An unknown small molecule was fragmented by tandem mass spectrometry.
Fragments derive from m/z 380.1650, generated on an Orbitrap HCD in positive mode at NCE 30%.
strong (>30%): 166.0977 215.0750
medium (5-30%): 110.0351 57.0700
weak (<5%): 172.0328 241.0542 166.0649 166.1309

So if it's [M+H]+, the molecule itself is 380.1650 - 1.0073 = 379.1577 Da.
5 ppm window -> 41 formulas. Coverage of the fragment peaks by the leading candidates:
C18H23ClFN5O +0.5 ppm, 100%
C13H20F3N7O3 -0.7 ppm, 100%
C11H25N9O2S2 +1.2 ppm, 100%
Coverage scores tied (C18H23ClFN5O, C13H20F3N7O3); formula set to C18H23ClFN5O (+0.5 ppm, RDBE 9).
Taking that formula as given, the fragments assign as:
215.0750 C10H13ClFN2+, loss of C8H11N3O
166.0977 C8H12N3O+, loss of C10H12ClFN2
110.0351 C4H4N3O+, loss of C14H20ClFN2
57.0700 C4H9+, loss of C14H15ClFN5O; butyl cation
Answer: C18H23ClFN5O, CC(C)Cn1cc(NC(=O)N2CCN(c3ccc(F)cc3Cl)CC2)cn1
